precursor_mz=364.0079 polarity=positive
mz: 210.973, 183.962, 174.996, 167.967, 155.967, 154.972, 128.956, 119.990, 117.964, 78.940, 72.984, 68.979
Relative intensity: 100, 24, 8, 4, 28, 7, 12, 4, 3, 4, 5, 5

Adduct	[M+H-H2O]+
Candidate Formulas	C16H13Cl2N3O2S (+1.7 ppm), C13H9FN5O4PS (+3.9 ppm), C20H9F2NOS2 (+4.8 ppm); 88 CHNOPSFCl formulas within 5 ppm
Formula	C16H13Cl2N3O2S
Smiles	O=C(NCC(O)c1cccc(Cl)c1)c1cn[nH]c1-c1ccc(Cl)s1
Instrument	Orbitrap ID-X, MSn scans merged into one pseudo-MS2
Collision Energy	stepped or merged NCE 20/30/40/60
